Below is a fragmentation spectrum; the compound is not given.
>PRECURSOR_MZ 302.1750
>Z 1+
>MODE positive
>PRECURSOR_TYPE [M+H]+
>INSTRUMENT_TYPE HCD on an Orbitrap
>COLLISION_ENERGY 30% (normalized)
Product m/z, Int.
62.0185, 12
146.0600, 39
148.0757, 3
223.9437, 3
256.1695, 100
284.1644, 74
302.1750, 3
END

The [M+H]+ assignment implies a neutral mass of 302.1750 - 1.0073 = 301.1677 Da.
Filtering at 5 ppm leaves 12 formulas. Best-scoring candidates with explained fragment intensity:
C18H23NO3 -0.2 ppm, 94%
C9H25FN5O3P -0.6 ppm, 75%
C8H21F2N7O3 +1.1 ppm, 77%
C10H25ClFN5O2 -1.2 ppm, 75%
Best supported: C18H23NO3, mass error -0.2 ppm, RDBE 8.
Product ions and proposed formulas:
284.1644 C18H22NO2+, loss of water (H2O)
256.1695 C17H22NO+, loss of formic acid (or H2O + CO) (CH2O2)
148.0757 C9H10NO+, loss of C9H14O2
146.0600 C9H8NO+, loss of C9H16O2
Putative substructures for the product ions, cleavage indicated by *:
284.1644 *C(=O)C1(C)CCC(C(=O)N2CCc3ccccc32)C1(C)C
256.1695 *C1(C)CCC(C(=O)N2CCc3ccccc32)C1(C)C
148.0757 *C(=O)N1CCc2ccccc21
146.0600 *C(=O)N1CCc2ccccc21
What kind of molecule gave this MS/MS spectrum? Organoheterocyclic compounds > Indoles and derivatives
It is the C18H23NO3 compound drawn as CC1(C(=O)O)CCC(C(=O)N2CCc3ccccc32)C1(C)C.
